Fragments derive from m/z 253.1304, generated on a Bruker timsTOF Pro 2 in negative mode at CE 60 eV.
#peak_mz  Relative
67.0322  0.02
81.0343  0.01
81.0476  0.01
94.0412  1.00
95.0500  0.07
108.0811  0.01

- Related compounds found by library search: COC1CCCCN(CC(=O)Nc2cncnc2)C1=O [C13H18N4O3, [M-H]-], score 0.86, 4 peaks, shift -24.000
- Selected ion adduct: [M-H]-
- Monoisotopic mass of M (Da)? 254.1379
- Which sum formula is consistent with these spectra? C11H18N4O3
- Deduce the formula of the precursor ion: C11H17N4O3-
- Annotate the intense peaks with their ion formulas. 95.0500 C6H7O-; 94.0412 C4H4N3-
- Which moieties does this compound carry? carboxylic acid, methoxy, tertiary amine, pyrrolidine
- Can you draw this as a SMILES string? COCC1(C(=O)O)CCCN1Cc1cnnn1C
